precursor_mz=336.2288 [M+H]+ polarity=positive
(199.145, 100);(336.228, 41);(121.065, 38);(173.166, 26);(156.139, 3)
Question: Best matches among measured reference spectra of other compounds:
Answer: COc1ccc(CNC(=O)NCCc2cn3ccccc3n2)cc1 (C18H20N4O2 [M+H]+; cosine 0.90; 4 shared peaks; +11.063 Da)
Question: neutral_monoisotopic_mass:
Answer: 335.2209
Question: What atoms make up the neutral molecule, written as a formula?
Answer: C18H29N3O3
Question: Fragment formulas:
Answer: 199.145 C10H19N2O2+; 173.166 C9H21N2O+; 156.139 C9H18NO+; 121.065 C8H9O+
Question: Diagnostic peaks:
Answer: 121.065 = methoxybenzyl
Question: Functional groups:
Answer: methoxy, tertiary amine, urea, benzene ring, morpholine
Question: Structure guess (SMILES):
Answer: COc1ccc(CNC(=O)NCC2CN(CC(C)C)CCO2)cc1
Question: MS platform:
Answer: Bruker timsTOF Pro 2
Question: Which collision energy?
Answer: 20 eV
Question: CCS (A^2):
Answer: 179.8
